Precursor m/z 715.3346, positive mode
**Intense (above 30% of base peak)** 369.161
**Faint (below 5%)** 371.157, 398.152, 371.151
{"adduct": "[2M+Na]+", "formula": "C19H26N2O2S", "fragments": "369.161 C19H26N2NaO2S+", "instrument": "Bruker timsTOF Pro 2", "collision_energy": "40 eV", "ccs": "274.6"}
